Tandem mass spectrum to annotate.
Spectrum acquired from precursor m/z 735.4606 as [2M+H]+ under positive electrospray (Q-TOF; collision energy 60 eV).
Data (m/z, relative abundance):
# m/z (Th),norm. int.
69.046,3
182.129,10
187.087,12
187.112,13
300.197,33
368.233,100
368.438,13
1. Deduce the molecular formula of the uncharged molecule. C22H29N3O2
2. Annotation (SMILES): O=C(CCCc1ccc(C2CC2)cc1)NC1CC(Cn2ccnc2)CC1O
3. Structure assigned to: rac-4-(4-cyclopropylphenyl)-N-[(1R,2R)-2-hydroxy-4-[(1H-imidazol-1-yl)methyl]cyclopentyl]butanamide
